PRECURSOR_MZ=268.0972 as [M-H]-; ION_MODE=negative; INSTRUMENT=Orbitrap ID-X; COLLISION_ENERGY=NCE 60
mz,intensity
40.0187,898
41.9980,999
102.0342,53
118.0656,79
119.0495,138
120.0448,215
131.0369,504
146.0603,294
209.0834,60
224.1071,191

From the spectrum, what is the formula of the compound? C16H15NO3. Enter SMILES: CC(NC(=O)c1ccccc1C(=O)O)c1ccccc1.
